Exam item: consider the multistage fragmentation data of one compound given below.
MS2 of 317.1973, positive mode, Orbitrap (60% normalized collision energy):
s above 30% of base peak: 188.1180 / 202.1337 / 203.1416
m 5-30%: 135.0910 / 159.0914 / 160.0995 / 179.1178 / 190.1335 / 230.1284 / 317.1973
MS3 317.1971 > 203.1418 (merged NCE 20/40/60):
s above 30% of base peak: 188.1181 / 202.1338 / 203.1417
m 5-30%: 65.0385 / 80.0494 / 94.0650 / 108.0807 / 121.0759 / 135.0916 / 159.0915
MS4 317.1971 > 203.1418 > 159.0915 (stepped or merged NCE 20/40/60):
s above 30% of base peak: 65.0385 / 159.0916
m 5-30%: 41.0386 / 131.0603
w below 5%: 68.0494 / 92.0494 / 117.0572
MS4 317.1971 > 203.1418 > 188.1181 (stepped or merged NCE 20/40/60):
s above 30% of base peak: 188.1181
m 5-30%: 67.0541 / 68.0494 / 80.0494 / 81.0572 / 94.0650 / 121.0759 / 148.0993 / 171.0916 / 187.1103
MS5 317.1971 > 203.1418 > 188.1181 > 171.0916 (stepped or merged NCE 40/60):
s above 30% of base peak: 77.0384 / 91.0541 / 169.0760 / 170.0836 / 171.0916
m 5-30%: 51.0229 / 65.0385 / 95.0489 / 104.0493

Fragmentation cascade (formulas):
C17H25N4O2+ -(C5H8NO2)-> C12H17N3+ -(C2H6N)-> C10H11N2+
C17H25N4O2+ -(C5H8NO2)-> C12H17N3+ -(CH3)-> C11H14N3+ -(H3N)-> C11H11N2+
Adduct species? [M+H]+
Proposed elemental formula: C17H24N4O2
Structure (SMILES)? C1CCc2nc(C3CC3)nc(N(C)CC(=O)N3CCOCC3)c21
